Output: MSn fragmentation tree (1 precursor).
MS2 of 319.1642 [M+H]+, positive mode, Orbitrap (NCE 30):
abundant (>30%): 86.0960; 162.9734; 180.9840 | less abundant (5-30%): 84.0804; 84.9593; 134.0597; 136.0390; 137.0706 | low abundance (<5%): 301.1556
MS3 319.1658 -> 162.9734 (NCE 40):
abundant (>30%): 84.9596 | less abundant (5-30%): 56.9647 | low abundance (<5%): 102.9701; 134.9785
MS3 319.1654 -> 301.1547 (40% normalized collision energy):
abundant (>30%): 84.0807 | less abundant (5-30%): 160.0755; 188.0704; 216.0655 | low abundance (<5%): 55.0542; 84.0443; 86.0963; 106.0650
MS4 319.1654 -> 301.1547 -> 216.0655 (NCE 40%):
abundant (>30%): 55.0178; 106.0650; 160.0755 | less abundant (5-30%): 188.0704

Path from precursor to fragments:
C17H23N2O4+ -(H2O)-> C17H21N2O3+ -(C5H11N)-> C12H10NO3+
Formula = C17H22N2O4
Smiles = Cc1ccc(NC(=O)C2CC(=O)N(CC(C)C)C2)cc1C(=O)O
